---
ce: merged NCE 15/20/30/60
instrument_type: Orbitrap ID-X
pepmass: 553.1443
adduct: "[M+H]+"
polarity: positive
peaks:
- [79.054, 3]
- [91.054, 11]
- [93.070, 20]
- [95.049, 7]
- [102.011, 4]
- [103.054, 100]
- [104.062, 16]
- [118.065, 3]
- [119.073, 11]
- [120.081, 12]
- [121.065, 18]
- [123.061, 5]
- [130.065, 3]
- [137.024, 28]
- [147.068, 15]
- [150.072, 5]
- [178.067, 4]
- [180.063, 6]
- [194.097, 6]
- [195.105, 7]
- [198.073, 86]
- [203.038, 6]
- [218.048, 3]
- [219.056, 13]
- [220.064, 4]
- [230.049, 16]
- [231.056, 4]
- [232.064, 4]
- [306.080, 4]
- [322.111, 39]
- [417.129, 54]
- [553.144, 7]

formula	C28H23ClF2N4O4
smiles	c1cc(-c2nc(Cl)ncc2C)ccc1N(Cc1ccc(CNC(=O)C(F)F)cc1)C(=O)c1ccc(O)cc1O
